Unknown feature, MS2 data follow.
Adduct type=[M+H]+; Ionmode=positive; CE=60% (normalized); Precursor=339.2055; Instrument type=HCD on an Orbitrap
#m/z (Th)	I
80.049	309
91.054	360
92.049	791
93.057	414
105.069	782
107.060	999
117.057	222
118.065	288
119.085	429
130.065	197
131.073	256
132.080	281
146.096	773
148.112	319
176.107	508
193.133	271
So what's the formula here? C21H26N2O2. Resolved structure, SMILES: Cc1ccccc1CCC(=O)NC(c1cccnc1)C1CCOCC1.
